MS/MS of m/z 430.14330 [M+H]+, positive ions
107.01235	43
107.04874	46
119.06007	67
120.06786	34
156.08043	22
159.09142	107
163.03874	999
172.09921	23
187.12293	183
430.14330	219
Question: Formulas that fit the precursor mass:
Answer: C21H23N3O5S (+0.4 ppm), C16H26F3N3O3S2 (-1.7 ppm), C13H27N5O7S2 (+1.9 ppm), C16H24ClF4N5S (-3.9 ppm); 100 CHNOPSFCl formulas within 5 ppm
Question: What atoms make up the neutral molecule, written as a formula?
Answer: C21H23N3O5S
Question: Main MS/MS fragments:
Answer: 187.12293 C12H15N2+, 163.03874 C9H7O3+, 159.09142 C10H11N2+, 120.06786 C7H8N2+, 119.06007 C7H7N2+, 107.04874 C7H7O+, 107.01235 C6H3O2+
Question: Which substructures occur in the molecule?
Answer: amide; aniline nitrogen; sulfonamide; benzene ring; piperidine
Question: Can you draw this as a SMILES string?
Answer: CN1c2ccccc2N(C2CCN(C(=O)c3cccc4c3OCCO4)CC2)S1(=O)=O
Question: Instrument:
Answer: Orbitrap ID-X
Question: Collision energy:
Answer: stepped or merged NCE 20/30/60
